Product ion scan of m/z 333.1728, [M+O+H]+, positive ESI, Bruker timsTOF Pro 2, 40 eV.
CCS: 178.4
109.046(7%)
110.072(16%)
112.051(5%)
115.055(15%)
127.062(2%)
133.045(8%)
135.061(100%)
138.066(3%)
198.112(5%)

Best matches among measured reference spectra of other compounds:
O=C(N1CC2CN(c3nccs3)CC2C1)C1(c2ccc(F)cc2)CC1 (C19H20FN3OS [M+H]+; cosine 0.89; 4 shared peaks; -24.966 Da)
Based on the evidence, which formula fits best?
C17H21FN4O
Give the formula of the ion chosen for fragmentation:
C17H22FN4O2+
Which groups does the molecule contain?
methoxy; tertiary amine; benzene ring; pyrrolidine; aryl fluoride
State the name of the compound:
3-[(2S,4R)-1-[3-(4-fluorophenyl)prop-2-en-1-yl]-4-methoxypyrrolidin-2-yl]-4-methyl-4H-1,2,4-triazole
Q: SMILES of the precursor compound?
COC1CC(c2nncn2C)N(CC=Cc2ccc(F)cc2)C1
